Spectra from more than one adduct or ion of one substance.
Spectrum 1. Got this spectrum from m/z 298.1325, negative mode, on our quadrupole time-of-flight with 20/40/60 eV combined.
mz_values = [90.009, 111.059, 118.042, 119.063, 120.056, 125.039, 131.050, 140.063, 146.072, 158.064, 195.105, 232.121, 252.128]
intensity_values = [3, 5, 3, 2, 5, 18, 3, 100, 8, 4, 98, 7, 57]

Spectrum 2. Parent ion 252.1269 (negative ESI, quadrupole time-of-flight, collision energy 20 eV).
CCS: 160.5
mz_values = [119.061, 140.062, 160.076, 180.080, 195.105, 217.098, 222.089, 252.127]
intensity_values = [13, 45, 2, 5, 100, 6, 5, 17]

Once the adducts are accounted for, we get 253.1343 from 298.1325 as [M+HCOO]-; 253.1342 from 252.1269 as [M-H]-.
Formula	C11H16FN5O
Fragments	from the [M+HCOO]- precursor, 252.128 C11H15FN5O-; 195.105 C9H12FN4-; 146.072 C8H8N3-; 140.063 C6H7FN3-; 120.056 C6H6N3-
Smiles	CCc1ncnc(N2CC(NC(=O)NC)C2)c1F
